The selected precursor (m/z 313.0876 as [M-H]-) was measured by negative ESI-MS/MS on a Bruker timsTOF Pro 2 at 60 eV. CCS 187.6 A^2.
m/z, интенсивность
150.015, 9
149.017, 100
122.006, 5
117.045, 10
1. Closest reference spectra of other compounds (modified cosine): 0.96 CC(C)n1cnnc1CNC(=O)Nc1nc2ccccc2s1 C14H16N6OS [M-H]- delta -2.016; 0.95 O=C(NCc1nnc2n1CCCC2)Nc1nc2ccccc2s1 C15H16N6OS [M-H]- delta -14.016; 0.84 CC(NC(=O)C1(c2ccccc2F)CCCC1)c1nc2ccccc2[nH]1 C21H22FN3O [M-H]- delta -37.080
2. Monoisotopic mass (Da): 314.0950
3. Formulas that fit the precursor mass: C14H14N6OS (-0.3 ppm), C13H16ClFN4O2 (+0.9 ppm), C21H14O3 (+1.9 ppm), C18H18O3S (-8.9 ppm); 62 CHNOPSFCl formulas within 10 ppm
4. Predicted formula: C14H14N6OS
5. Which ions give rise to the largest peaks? 149.017 C7H5N2S-
6. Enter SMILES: c1cccc2nc(NC(=O)NCc3nnc4n3CCC4)sc12
